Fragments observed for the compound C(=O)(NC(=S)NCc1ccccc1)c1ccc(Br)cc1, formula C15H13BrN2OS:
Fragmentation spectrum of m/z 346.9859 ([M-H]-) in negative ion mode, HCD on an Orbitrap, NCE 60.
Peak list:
+++ (above 30% of base peak): 41.9980 78.9182
++ (5-30%): 57.9751 157.0397 197.9555
